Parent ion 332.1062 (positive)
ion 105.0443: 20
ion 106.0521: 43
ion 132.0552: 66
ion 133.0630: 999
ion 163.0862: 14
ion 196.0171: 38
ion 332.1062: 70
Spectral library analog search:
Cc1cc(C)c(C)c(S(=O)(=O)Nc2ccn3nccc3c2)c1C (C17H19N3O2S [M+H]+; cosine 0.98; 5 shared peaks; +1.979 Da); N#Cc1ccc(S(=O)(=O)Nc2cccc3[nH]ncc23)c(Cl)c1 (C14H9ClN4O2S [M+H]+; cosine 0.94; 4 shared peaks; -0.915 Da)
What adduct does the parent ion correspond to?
[M+H]+
Neutral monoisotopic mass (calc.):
331.0991
State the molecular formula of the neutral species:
C16H17N3O3S
Please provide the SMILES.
CCOc1ccc(S(=O)(=O)Nc2ccn3nccc3c2)cc1C
Instrument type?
Orbitrap ID-X
Energy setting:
NCE 45
